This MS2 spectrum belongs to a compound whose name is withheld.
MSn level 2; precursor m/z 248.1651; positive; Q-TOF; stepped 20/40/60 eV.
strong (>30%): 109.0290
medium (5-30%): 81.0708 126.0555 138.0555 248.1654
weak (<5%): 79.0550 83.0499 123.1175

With [M+H-H2O]+ as the ion type, we get M = 248.1651 + 17.0033 = 265.1684.
Within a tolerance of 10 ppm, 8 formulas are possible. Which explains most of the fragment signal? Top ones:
C8H23N7OS -0.3 ppm, 2%
C12H24FNO4 -2.1 ppm, 3%
C15H23NO3 +2.2 ppm, 94%
C10H24ClN5O +5.5 ppm, 3%
C9H24N5O2P +6.1 ppm, 5%
Formula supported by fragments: C15H23NO3, +2.2 ppm, RDBE 5.
Which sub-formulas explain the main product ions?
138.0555 C7H8NO2+, loss of C8H14
126.0555 C6H8NO2+, loss of C9H14
123.1175 C9H15+, loss of C6H7NO2
109.0290 C6H5O2+, loss of C9H17N
81.0708 C6H9+, loss of C9H13NO2
Fragmentation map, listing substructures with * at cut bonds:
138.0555 *CNC(=O)c1ccoc1C
126.0555 *NC(=O)c1ccoc1C
123.1175 *CC(*)(C)C1CCCCC1
109.0290 *C(=O)c1ccoc1C
Answer: C15H23NO3, Cc1occc1C(=O)NCC(C)(O)C1CCCCC1
